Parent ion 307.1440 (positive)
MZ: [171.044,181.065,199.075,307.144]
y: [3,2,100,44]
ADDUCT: [M+H]+
CANDIDATE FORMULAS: C19H18N2O2 (-0.3 ppm), C12H23F4O2P (-1.5 ppm), C11H22N4O4S (+1.8 ppm), C14H19ClN6 (+2.5 ppm), C7H21F2N6O3P (-4.4 ppm); 17 CHNOPSFCl formulas within 5 ppm
FORMULA: C19H18N2O2
FRAGMENTS: 199.075 C13H11O2+
SMILES: CCOc1ccc2ccccc2c1C(=O)NCc1cccnc1
INSTRUMENT: Orbitrap ID-X
COLLISION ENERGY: NCE 20
